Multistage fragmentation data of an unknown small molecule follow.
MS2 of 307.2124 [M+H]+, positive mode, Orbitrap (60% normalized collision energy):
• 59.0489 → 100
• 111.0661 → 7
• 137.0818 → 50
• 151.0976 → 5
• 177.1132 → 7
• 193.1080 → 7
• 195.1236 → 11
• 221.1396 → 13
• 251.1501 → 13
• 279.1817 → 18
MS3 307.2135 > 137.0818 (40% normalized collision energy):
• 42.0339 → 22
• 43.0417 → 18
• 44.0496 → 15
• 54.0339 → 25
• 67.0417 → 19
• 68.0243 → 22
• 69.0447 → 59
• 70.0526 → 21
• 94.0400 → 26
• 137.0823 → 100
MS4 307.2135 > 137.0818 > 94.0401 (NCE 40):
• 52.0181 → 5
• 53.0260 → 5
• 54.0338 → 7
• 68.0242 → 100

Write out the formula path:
C16H27N4O2+ -(C10H18O2)-> C6H9N4+ -(C2H5N)-> C4H4N3+
{"formula": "C16H26N4O2", "smiles": "COCCn1c(C2CCC2)nnc1N1CCOC2(CCC2)C1"}
